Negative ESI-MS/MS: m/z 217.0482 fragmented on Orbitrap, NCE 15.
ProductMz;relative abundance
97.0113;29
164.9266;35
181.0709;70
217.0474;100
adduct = [M+Cl]-
neutral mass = 182.0790
formula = C6H14O6
precursor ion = C6H14ClO6-
fragments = 181.0709 C6H13O6-
neutral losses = ClH (hydrogen chloride) to 181.0709
class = Organooxygen compounds / Carbohydrates and carbohydrate conjugates
np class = Carbohydrates; Saccharides
smiles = C(O)(C(O)CO)C(O)C(O)CO
reported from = Theonella swinhoei, Aronia melanocarpa, Schefflera bodinieri, among others
